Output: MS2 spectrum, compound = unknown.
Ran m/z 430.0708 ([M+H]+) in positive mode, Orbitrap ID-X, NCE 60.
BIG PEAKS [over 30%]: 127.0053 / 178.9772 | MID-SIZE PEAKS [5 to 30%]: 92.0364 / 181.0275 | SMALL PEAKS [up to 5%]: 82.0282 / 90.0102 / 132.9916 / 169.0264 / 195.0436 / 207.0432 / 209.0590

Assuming [M+H]+, subtracting the adduct gives 430.0708 - 1.0073 = 429.0635 Da for the neutral.
Elemental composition C17H15ClF3N5OS (-0.6 ppm, RDBE 11), picked from 138 formulas within 5 ppm.
Which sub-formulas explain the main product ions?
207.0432 C9H8ClN4+, loss of C8H8F3NOS
181.0275 C7H6ClN4+, loss of C10H10F3NOS
178.9772 C6H2F3OS+, loss of C11H14ClN5
132.9916 C5H3F2S+, loss of C12H13ClFN5O
Annotated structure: 1-{6-CHLORO-[1,2,4]TRIAZOLO[4,3-A]PYRIDIN-3-YL}-4-[5-(TRIFLUOROMETHYL)THIOPHENE-2-CARBONYL]-1,4-DIAZEPANE (C17H15ClF3N5OS), C(=O)(c1ccc(C(F)(F)F)s1)N1CCCN(c2nnc3ccc(Cl)cn23)CC1
